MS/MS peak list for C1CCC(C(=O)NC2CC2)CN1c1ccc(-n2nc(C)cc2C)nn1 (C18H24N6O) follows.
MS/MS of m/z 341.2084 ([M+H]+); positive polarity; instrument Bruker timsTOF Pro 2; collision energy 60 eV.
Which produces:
[67.055,398] "C5H7+"
[97.077,426] "C5H9N2+"
[132.060,480]
[160.088,436] "C9H10N3+"
[161.081,392]
[191.094,999]
[214.109,530] "C11H12N5+"
[228.125,671] "C12H14N5+"
CCS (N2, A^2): 187.7
